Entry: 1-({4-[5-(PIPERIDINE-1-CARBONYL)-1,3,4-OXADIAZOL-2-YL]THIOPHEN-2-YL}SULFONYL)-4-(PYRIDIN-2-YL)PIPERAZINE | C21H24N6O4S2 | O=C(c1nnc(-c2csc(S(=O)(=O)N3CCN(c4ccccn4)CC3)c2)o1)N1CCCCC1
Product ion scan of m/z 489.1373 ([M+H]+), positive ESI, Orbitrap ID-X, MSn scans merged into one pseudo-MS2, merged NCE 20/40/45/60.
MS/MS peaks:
41.039(0.13)
51.023(0.36)
69.070(0.32)
78.034(0.46)
95.060(1.00)
96.044(0.38)
107.060(0.09)
112.075(0.38)
121.076(0.09)
162.102(0.06)
335.063(0.04)
489.137(0.73)
